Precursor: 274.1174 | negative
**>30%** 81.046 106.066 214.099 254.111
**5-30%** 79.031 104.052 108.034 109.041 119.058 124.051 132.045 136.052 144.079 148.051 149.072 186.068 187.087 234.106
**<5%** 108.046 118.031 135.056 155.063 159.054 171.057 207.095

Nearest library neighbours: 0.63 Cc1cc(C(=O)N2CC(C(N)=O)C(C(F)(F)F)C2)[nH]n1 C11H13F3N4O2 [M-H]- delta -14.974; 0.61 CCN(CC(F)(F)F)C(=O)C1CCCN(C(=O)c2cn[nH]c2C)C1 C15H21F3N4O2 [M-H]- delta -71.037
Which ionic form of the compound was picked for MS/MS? [M-H]-
Which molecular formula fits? C12H16F3N3O
Putative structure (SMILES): Cc1c[nH]nc1C(=O)N1CCC(CC(F)(F)F)CC1
Instrument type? Bruker timsTOF Pro 2
Which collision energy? 40 eV
Collision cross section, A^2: 162.2
